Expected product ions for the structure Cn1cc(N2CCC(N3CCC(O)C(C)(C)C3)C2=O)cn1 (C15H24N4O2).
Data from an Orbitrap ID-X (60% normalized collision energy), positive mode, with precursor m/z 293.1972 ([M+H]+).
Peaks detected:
strong (>30%): 96.0806 [C6H10N+] 110.0712 [C5H8N3+] 164.0819 [C8H10N3O+]
medium (5-30%): 55.0541 [C4H7+] 56.0494 [C3H6N+] 58.0650 [C3H8N+] 70.0649 [C4H8N+] 95.0602 [C5H7N2+] 108.0555 [C5H6N3+] 110.0963 [C7H12N+] 111.1042 [C7H13N+] 122.0712 [C6H8N3+] 136.0506 [C6H6N3O+] 136.0869 [C7H10N3+] 138.1277 [C9H16N+] 156.1383 [C9H18NO+]
